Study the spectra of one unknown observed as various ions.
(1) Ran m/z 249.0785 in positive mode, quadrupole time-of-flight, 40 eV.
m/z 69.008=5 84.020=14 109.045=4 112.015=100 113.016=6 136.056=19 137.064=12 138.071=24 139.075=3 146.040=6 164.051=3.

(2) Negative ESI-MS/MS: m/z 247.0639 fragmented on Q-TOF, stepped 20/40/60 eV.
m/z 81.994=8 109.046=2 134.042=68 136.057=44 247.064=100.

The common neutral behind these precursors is 248.0712 from 249.0785 as [M+H]+; 248.0712 from 247.0639 as [M-H]-.
- What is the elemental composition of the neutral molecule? C11H9FN4O2
- Fragment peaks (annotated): from the [M+H]+ precursor, 138.071 C8H9FN+; 137.064 C8H8FN+; 136.056 C8H7FN+; 112.015 C3H2N3O2+; 84.020 C2H2N3O+
- Which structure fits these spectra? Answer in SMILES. O=C(c1nc(=O)[nH][nH]1)N1CCc2ccc(F)cc21
